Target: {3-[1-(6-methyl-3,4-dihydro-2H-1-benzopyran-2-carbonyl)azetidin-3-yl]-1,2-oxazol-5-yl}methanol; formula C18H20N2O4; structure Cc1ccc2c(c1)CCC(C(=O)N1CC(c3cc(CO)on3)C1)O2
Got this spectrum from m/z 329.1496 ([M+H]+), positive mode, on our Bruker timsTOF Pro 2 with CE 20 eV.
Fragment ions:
119.087	3	C9H11+
126.055	4	C6H8NO2+
147.082	89	C10H11O+
155.083	81	C7H11N2O2+
209.093	13	C10H13N2O3+
301.155	19	C17H21N2O3+
329.151	100	C18H21N2O4+
Collision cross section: 184.4
